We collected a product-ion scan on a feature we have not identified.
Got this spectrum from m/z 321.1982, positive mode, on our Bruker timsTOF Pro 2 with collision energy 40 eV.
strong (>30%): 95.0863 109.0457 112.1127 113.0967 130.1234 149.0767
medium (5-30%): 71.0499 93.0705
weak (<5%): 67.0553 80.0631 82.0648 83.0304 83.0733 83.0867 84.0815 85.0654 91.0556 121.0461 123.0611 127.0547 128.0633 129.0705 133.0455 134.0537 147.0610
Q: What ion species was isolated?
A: [M+H]+
Q: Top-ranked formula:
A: C18H25FN2O2
Q: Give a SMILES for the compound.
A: C1(NC(=O)N2CCCC2(CC)CO)CC(c2ccccc2F)C1
